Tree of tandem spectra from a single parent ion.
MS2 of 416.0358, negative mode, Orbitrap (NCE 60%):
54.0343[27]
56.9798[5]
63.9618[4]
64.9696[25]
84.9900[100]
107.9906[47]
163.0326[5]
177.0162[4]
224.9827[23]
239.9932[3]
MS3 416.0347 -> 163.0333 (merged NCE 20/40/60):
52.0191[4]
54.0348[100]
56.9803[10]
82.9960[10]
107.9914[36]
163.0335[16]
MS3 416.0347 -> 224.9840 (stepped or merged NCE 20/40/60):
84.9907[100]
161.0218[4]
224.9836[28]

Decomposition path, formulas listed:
C16H13F3N3O3S2- -(C8H6F3NO3S)-> C8H7N2S-
C16H13F3N3O3S2- -(C9H9N3S)-> C7H4F3O3S-
Which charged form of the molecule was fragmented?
[M-H]-
Empirical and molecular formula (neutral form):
C16H14F3N3O3S2
Predicted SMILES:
Cn1nc(-c2cccs2)cc1CNS(=O)(=O)c1ccc(OC(F)(F)F)cc1
